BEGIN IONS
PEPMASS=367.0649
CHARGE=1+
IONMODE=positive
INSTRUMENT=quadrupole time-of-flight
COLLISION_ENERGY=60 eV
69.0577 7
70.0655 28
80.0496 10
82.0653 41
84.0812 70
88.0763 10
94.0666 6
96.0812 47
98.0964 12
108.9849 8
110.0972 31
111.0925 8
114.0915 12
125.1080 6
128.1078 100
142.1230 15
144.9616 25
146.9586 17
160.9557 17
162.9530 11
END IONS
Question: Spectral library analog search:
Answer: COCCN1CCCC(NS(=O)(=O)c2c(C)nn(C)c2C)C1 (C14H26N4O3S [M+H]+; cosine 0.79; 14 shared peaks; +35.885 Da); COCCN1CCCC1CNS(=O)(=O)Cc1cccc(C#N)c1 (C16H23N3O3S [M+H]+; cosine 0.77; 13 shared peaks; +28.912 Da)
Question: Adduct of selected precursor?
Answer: [M+H]+
Question: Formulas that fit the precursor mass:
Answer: C14H20Cl2N2O3S (+1.2 ppm), C17H13ClF2N2O3 (-1.8 ppm), C17H10N4O6 (-6.6 ppm), C14H17Cl2FN2O4 (+7.3 ppm), C11H14N2O12 (+8.1 ppm); 166 CHNOPSFCl formulas within 10 ppm
Question: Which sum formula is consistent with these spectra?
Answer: C14H20Cl2N2O3S
Question: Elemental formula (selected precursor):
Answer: C14H21Cl2N2O3S+
Question: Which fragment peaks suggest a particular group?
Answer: 70.0655 = pyrrolinium (proline/pyrrolidine immonium)
Question: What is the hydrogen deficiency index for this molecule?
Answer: 5
Question: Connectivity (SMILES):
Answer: COCCN1CCCC1CNS(=O)(=O)c1c(Cl)cccc1Cl
